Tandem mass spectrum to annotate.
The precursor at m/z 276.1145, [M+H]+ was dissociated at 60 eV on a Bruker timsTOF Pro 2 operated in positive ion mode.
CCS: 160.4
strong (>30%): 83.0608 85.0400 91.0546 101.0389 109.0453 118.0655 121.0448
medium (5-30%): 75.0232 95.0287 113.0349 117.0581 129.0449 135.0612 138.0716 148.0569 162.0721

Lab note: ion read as [M+H]+, so M = 276.1145 - 1.0073 = 275.1072 Da.
Taking C14H14FN3O2 from the 24 candidates at 10 ppm (+0.8 ppm error, RDBE 9).
Which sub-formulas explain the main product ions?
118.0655 C8H8N+, loss of C6H7FN2O2
109.0453 C7H6F+, loss of C7H9N3O2; fluorobenzyl
101.0389 C8H5+, loss of C6H10FN3O2
91.0546 C7H7+, loss of C7H8FN3O2; benzyl/tropylium
83.0608 C4H7N2+, loss of C10H8FNO2
Substructure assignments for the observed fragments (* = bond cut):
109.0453 *Cc1cccc(F)c1
91.0546 *Cc1cccc(*)c1
83.0608 *NC(*)CCC#N
Hence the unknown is N#CCCC1NC(=O)C(Cc2cccc(F)c2)NC1=O, corresponding to C14H14FN3O2.
